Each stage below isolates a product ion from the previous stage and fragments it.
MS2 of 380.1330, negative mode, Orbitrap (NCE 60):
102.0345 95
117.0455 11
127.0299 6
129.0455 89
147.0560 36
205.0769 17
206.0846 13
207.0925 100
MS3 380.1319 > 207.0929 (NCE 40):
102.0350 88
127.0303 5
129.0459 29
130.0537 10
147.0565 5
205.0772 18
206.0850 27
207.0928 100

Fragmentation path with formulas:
C20H16F2N5O- -(C6H5F2N3O)-> C14H11N2-
Adduct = [M-H]-
Formula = C20H17F2N5O
Smiles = Cn1ncc(NC(=O)C(c2ccccc2)n2cnc3ccccc32)c1C(F)F
